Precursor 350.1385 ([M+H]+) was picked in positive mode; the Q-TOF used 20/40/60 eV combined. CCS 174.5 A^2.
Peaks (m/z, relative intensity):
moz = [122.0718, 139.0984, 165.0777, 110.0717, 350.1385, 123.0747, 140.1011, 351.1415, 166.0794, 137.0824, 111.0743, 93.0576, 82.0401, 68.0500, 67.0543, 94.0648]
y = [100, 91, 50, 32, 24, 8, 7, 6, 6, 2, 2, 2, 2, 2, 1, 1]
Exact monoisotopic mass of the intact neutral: 349.1306. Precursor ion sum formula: C16H21ClN5O2+. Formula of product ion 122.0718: C6H8N3+. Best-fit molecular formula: C16H20ClN5O2. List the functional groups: urea, benzene ring, aryl chloride. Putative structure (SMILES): CC(CNC(=O)NCc1nnc2n1CCC2)Oc1cccc(Cl)c1.
